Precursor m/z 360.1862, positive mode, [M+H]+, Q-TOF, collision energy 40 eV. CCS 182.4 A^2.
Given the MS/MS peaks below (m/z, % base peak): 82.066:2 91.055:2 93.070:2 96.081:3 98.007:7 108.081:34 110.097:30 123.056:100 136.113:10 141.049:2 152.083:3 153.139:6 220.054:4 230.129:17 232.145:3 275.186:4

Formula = C18H25N5OS
Smiles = c1(CC)cc(C(=O)N2CCC3(CC2)CC3N(C)Cc2nccs2)[nH]n1
Name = 6-(3-ethyl-1H-pyrazole-5-carbonyl)-N-methyl-N-[(1,3-thiazol-2-yl)methyl]-6-azaspiro[2.5]octan-1-amine
